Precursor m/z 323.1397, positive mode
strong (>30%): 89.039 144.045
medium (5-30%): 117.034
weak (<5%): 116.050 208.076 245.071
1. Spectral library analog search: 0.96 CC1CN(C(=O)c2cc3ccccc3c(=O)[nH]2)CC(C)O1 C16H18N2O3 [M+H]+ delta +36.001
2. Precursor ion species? [M+H]+
3. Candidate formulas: C19H18N2O3 (+2.1 ppm), C13H19N6O2P (+5.3 ppm), C14H27ClN2S2 (+6.2 ppm), C15H24ClFO4 (-7.1 ppm); 48 CHNOPSFCl formulas within 10 ppm
4. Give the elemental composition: C19H18N2O3
5. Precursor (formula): C19H19N2O3+
6. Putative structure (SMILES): CCCOc1ccccc1NC(=O)c1cc2ccccc2c(=O)[nH]1
7. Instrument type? Bruker timsTOF Pro 2
8. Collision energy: 60 eV
9. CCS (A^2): 176.8
